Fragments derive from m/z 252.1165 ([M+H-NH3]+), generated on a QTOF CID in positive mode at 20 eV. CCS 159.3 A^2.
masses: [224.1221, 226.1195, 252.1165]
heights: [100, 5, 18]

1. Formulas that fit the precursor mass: C12H20N4OS (0.0 ppm), C11H22ClFN2O2 (+1.4 ppm), C14H21ClN2O (+5.7 ppm); 16 CHNOPSFCl formulas within 10 ppm
2. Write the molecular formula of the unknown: C12H20N4OS
3. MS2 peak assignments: 224.1221 C11H18N3S+
4. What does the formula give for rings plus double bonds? 5
5. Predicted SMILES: CC(Sc1nc(CCC2CCCC2)n[nH]1)C(N)=O
